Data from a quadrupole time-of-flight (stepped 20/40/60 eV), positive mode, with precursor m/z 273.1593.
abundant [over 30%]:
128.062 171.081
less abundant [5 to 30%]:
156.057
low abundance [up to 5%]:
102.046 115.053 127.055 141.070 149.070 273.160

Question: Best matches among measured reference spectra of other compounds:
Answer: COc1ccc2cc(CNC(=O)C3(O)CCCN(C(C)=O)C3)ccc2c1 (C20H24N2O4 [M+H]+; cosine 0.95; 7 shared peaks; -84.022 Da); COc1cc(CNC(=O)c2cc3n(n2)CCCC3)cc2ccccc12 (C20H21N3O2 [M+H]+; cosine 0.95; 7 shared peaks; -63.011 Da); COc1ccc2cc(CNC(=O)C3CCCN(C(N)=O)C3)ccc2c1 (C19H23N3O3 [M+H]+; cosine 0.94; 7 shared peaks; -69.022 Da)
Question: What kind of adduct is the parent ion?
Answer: [M+H]+
Question: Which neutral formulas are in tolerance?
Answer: C13H24ClF3 (+0.6 ppm), C16H20N2O2 (-1.7 ppm), C8H22ClFN6O (-2.7 ppm), C14H19F3N2 (+7.3 ppm), C15H25ClO2 (-8.4 ppm); 15 CHNOPSFCl formulas within 10 ppm
Question: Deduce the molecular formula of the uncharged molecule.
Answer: C16H20N2O2
Question: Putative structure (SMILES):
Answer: COc1ccc2cc(CN(C)CCC(N)=O)ccc2c1
